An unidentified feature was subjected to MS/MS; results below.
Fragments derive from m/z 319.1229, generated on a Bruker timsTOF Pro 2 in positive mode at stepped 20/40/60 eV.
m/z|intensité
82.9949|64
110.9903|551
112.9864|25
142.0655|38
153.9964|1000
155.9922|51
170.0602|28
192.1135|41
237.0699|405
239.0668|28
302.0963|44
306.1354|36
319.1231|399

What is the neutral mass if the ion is [M+H]+? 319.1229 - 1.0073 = 318.1156 Da.
Of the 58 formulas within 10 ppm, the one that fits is C15H18N4O2S (+1.8 ppm, RDBE 9).
Identify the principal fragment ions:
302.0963 C15H16N3O2S+, loss of ammonia (H3N)
237.0699 C11H13N2O2S+, loss of C4H6N2
192.1135 C10H14N3O+, loss of C5H5NOS
153.9964 C6H4NO2S+, loss of C9H15N3
110.9903 C5H3OS+, loss of C10H16N4O
82.9949 C4H3S+, loss of C11H16N4O2
Explained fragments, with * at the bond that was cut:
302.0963 *C(=O)c1ccc(C(=O)N2CCCC(n3cc(C)cn3)C2)s1
237.0699 *C1CCCN(C(=O)c2ccc(C(N)=O)s2)C1
192.1135 *C(=O)N1CCCC(n2cc(C)cn2)C1
153.9964 *C(=O)c1ccc(C(N)=O)s1
Candidate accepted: Cc1cnn(C2CCCN(C(=O)c3ccc(C(N)=O)s3)C2)c1, C15H18N4O2S.
